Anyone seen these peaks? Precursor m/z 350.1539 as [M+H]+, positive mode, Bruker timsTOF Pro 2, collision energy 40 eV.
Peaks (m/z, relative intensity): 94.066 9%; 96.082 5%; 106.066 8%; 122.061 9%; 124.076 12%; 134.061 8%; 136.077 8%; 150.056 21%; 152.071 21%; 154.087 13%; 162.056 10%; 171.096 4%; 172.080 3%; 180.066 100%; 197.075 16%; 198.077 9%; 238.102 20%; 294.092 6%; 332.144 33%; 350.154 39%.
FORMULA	C17H23N3O3S
SMILES	CC(C)(C)Cc1csc(NC(=O)c2coc(C3CCOCC3)n2)n1
